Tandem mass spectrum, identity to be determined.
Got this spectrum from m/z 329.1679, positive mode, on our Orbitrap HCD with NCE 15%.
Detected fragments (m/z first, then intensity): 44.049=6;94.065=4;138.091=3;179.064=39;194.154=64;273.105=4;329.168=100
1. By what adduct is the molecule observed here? [M+H]+
2. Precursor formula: C19H25N2OS+
3. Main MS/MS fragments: 273.105 C15H17N2OS+, 194.154 C12H20NO+, 179.064 C9H11N2S+, 94.065 C6H8N+, 44.049 C2H6N+
4. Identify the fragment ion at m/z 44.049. C2H6N+
5. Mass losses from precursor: C4H8 (butene) to 273.105
6. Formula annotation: C19H24N2OS
7. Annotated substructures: aniline nitrogen, benzene ring
8. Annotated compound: 1-[2-(4-tert-butylphenoxy)ethyl]-3-phenylthiourea
9. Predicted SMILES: CC(C)(C)c1ccc(OCCNC(=S)Nc2ccccc2)cc1
